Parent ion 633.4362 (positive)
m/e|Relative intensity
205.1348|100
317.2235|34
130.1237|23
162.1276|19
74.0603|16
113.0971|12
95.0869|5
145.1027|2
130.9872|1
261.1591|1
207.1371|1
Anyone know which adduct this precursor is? [2M+H]+
Based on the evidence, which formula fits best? C19H28N2O2
Precursor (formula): C38H57N4O4+
Main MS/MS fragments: 317.2235 C19H29N2O2+; 205.1348 C12H17N2O+; 130.1237 C7H16NO+
Which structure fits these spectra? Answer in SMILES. Cc1ccccc1C1(CNC(=O)NC2CCOC(C)(C)C2)CC1
Identify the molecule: 1-(2,2-dimethyloxan-4-yl)-3-{[1-(2-methylphenyl)cyclopropyl]methyl}urea
Instrument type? Bruker timsTOF Pro 2
Collision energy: 40 eV
CCS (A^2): 261.9
